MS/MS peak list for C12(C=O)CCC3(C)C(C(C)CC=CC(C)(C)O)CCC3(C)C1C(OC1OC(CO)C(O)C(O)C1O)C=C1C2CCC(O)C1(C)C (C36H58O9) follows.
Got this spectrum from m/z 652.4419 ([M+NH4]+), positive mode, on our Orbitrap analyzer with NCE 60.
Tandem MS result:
big peaks, >30%	81.070 [C6H9+],95.085 [C7H11+],105.070 [C8H9+],107.085 [C8H11+],109.101 [C8H13+],119.085 [C9H11+],121.101 [C9H13+],145.101 [C11H13+]
